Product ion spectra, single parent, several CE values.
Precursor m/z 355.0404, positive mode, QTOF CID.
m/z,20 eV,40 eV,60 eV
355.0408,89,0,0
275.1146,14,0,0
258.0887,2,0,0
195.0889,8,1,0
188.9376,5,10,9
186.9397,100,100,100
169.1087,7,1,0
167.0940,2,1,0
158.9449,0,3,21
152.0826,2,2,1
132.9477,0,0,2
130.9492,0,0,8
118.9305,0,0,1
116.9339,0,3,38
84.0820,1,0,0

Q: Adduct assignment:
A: [M+H]+
Q: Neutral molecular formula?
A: C13H15BrN4O3
Q: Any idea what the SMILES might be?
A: Cc1oc(Br)cc1C(=O)N1CCCCC1c1nc(=O)[nH][nH]1
